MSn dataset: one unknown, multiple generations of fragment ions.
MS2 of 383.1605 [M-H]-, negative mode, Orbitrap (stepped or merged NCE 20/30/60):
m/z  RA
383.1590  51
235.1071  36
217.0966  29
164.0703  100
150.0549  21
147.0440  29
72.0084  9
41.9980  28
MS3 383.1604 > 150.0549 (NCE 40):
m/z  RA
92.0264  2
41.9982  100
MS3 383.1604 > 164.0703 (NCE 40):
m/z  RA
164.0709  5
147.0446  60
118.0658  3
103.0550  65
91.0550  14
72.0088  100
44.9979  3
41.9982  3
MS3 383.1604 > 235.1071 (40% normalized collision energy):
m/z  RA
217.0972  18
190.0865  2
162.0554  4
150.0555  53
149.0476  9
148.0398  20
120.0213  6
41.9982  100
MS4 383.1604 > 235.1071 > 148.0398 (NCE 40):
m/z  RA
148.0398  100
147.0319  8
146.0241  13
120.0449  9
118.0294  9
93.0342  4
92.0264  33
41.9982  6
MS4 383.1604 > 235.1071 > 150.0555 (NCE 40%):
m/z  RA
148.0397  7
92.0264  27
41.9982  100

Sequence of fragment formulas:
C21H23N2O5- -(C13H15NO3)-> C8H8NO2-
C21H23N2O5- -(C9H8O2)-> C12H15N2O3- -(C4H9NO)-> C8H6NO2-
C21H23N2O5- -(C9H8O2)-> C12H15N2O3- -(C4H7NO)-> C8H8NO2-
{"formula": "C21H24N2O5", "smiles": "c1cccc(CC(NC(=O)CCCNC(=O)c2ccc(OC)cc2)C(=O)O)c1"}
